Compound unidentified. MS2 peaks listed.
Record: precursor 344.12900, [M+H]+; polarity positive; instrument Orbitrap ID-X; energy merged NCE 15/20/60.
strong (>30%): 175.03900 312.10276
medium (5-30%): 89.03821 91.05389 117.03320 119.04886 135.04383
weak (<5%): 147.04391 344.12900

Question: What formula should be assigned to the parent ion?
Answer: C19H19FNO4+
Question: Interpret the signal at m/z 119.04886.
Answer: C8H7O+
Question: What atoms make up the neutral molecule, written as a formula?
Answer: C19H18FNO4
Question: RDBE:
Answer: 11
Question: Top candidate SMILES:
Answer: COc1cccc2cc(C(=O)NCC(OC)c3cccc(F)c3)oc12
